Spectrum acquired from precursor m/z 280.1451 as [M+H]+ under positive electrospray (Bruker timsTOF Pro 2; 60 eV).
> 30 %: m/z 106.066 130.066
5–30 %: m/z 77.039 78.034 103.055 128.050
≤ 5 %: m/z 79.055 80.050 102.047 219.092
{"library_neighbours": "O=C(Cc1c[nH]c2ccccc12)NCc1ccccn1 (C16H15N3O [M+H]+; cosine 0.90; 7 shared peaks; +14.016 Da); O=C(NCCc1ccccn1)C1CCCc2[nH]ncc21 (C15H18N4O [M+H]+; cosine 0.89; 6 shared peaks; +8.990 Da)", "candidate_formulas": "C9H19ClFN7 (+1.3 ppm), C17H17N3O (+2.4 ppm), C15H22NO2P (-3.6 ppm), C7H15F2N9O (+3.8 ppm), C12H17F4N3 (+7.0 ppm); 15 CHNOPSFCl formulas within 10 ppm", "formula": "C17H17N3O", "precursor_ion": "C17H18N3O+", "fragments": "130.066 C9H8N+, 128.050 C9H6N+, 106.066 C7H8N+, 78.034 C5H4N+, 77.039 C6H5+", "groups": "amide, benzene ring, pyridine, indole", "smiles": "CC(NC(=O)Cc1c[nH]c2ccccc12)c1ccccn1"}
